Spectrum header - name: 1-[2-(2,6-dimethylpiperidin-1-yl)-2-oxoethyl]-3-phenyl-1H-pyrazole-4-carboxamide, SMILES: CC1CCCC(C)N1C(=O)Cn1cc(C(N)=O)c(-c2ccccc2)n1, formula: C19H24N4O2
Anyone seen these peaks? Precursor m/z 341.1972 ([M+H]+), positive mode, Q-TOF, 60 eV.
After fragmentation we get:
77.038|33(C6H5+)  104.049|13(C7H6N+)  112.112|41(C7H14N+)  116.050|17  117.057|19  118.065|13(C8H8N+)  128.050|59(C9H6N+)  130.065|38  132.068|20  140.049|17(C10H6N+)  144.045|73  145.076|25(C9H9N2+)  155.060|20(C10H7N2+)  156.044|16(C10H6NO+)  157.076|43(C10H9N2+)  171.056|58(C10H7N2O+)  172.087|16(C10H10N3+)  173.071|24(C10H9N2O+)  183.056|100(C11H7N2O+)  228.077|14(C12H10N3O2+)
